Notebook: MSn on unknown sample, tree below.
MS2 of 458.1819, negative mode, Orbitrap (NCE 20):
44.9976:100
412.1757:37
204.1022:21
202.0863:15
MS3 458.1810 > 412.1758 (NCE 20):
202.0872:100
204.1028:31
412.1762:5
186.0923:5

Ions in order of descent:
C24H28NO8- -(CH2O2)-> C23H26NO6-
adduct	[M+HCOO]-
formula	C23H27NO6
smiles	COc1ccccc1C1(C(=O)NCCC(O)c2ccc3c(c2)OCO3)CCOCC1
